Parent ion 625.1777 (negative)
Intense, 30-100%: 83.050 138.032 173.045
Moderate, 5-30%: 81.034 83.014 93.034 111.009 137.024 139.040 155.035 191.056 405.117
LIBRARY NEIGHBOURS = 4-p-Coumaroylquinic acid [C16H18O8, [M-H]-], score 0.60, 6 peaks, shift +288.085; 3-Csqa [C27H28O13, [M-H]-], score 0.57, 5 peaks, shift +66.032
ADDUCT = [M+HCOO]-
CANDIDATE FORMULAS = C27H32O14 (+0.5 ppm), C19H38FN4O9PS2 (-1.2 ppm), C25H31F3O12 (+4.7 ppm); 376 CHNOPSFCl formulas within 5 ppm
FORMULA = C27H32O14
SMILES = O=C(OCC1OC(Oc2ccc(O)cc2COC(=O)C2(O)C(O)CCC(O)C2O)C(O)C(O)C1O)c1ccccc1
INSTRUMENT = Orbitrap ID-X, MSn scans merged into one pseudo-MS2
COLLISION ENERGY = stepped or merged NCE 15/20/40/60
